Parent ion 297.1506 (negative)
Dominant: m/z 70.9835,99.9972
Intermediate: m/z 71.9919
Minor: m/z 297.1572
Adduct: [M-H]-
Neutral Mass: 298.1576
Candidate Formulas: C13H28Cl2N2O (0.0 ppm), C12H22N6OS (+1.0 ppm), C9H20F2N6O3 (+4.6 ppm); 24 CHNOPSFCl formulas within 10 ppm
Formula: C12H22N6OS
Fragments: 99.9972 C2H2N3S-
Smiles: CN1CCN(CCNC(=O)Nc2cnns2)CC1(C)C
Instrument: Bruker timsTOF Pro 2
Collision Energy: 40 eV
Ccs: 180.5
